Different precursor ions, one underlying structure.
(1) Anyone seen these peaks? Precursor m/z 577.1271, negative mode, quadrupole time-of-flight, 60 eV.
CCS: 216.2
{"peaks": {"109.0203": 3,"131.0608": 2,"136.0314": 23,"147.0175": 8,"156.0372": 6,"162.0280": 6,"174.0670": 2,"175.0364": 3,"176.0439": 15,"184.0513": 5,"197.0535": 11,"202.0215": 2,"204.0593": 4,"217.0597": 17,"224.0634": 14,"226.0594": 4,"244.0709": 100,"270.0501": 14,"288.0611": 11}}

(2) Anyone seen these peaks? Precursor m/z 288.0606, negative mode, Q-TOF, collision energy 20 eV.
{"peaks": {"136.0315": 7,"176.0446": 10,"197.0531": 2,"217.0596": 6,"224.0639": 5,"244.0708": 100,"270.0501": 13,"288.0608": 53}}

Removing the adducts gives 289.0672 from 577.1271 as [2M-H]-; 289.0679 from 288.0606 as [M-H]-.
Question: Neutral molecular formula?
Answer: C11H10F3N3O3
Question: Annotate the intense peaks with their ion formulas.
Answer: from the [2M-H]- precursor, 270.0501 C11H7F3N3O2-; 244.0709 C10H9F3N3O-; 217.0597 C9H8F3N2O-; 197.0535 C9H7F2N2O-; 136.0314 C6H3FN3-
Question: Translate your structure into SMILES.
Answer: FC(F)(F)c1ccnc(CNC(=O)C2CC2C(=O)O)n1
Question: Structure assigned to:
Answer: 2-({[4-(trifluoromethyl)pyrimidin-2-yl]methyl}carbamoyl)cyclopropane-1-carboxylic acid
